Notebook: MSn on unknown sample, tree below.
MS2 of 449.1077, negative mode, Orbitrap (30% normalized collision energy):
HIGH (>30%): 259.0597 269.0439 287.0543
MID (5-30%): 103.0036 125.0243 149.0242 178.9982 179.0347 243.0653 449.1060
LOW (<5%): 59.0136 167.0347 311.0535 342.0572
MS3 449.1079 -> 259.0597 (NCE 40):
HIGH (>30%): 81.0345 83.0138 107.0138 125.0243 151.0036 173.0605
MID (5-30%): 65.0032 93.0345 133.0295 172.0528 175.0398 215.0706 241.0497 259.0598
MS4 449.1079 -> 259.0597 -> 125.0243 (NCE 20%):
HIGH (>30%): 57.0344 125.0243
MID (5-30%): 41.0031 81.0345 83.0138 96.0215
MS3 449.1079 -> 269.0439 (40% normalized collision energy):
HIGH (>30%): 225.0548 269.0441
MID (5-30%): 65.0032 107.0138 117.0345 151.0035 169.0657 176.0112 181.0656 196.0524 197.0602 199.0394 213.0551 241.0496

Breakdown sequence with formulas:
C21H21O11- -(C7H10O6)-> C14H11O5- -(C8H6O2)-> C6H5O3-
C21H21O11- -(C6H12O6)-> C15H9O5-
- Precursor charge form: [M-H]-
- Which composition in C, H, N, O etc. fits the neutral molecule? C21H22O11
- Assign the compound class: Flavonoids / Flavonoid glycosides
- Give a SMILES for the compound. O=C1c2c(OC3OC(CO)C(O)C(O)C3O)cc(O)cc2OC1(O)Cc1ccc(O)cc1
- Proper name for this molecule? Hovetrichoside C
